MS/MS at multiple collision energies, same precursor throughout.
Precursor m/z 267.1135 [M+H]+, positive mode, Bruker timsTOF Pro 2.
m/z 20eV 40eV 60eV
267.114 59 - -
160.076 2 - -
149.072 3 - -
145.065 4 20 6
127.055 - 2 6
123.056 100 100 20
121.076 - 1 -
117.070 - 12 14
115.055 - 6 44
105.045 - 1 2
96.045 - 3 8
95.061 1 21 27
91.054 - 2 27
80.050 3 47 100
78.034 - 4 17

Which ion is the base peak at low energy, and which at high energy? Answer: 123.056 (C6H7N2O+) and 80.050 (C5H6N+), respectively.
Formula: C16H14N2O2
Smiles: c1ccc2oc(C(C)NC(=O)c3ccncc3)cc2c1
Name: N-[1-(1-benzofuran-2-yl)ethyl]pyridine-4-carboxamide
